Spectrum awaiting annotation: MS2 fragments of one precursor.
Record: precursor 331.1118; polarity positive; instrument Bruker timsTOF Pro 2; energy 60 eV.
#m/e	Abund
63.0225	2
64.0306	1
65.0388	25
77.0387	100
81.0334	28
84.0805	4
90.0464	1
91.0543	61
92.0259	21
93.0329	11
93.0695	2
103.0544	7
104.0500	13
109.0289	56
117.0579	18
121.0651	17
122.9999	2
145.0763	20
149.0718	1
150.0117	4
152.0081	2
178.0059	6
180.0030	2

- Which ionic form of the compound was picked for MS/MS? [M+H]+
- Formula: C17H18N2O3S
- Which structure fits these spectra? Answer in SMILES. CCOc1ccc(S(=O)(=O)N2CCN=C2c2ccccc2)cc1
